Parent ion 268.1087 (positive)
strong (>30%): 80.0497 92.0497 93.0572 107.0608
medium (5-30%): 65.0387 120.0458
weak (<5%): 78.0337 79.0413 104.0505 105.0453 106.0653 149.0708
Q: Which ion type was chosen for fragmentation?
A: [M+H]+
Q: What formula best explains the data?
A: C15H13N3O2
Q: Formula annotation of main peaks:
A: 120.0458 C7H6NO+, 107.0608 C6H7N2+, 93.0572 C6H7N+, 92.0497 C6H6N+, 80.0497 C5H6N+
Q: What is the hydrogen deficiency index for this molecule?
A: 11
Q: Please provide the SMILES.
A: N#Cc1ccccc1OCC(=O)NCc1cccnc1
Q: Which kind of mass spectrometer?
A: Bruker timsTOF Pro 2
Q: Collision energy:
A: 60 eV
Q: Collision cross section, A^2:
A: 156.7
